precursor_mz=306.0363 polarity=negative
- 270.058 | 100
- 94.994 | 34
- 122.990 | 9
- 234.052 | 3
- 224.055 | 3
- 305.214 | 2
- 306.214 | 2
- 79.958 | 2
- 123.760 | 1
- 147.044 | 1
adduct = [M-H]-
candidate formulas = C15H14ClNO2S (+0.6 ppm), C8H13F3NO6P (+1.0 ppm), C13H10FN3O3S (+2.9 ppm); 71 CHNOPSFCl formulas within 10 ppm
formula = C15H14ClNO2S
fragments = 270.058 C15H12NO2S-, 122.990 C6H3OS-, 94.994 C5H3S-
neutral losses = ClH (hydrogen chloride) to 270.058
smiles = O=C(Cc1ccc(Cl)s1)NC1c2ccccc2CC1O
name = 2-(5-chlorothiophen-2-yl)-N-[(1R,2S)-2-hydroxy-2,3-dihydro-1H-inden-1-yl]acetamide
instrument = Bruker timsTOF Pro 2
collision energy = 20/40/60 eV combined
ccs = 191.3
